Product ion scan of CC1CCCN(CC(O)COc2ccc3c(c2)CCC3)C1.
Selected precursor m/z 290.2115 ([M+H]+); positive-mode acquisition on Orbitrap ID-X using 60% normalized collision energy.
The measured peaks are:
big peaks [>30%] at m/z 112.112.
mid-size peaks [5-30%] at m/z 55.054; 58.065; 69.069; 98.096; 138.127; 140.143; 147.080; 156.138.
small peaks [<5%] at m/z 70.065; 117.069; 145.101.
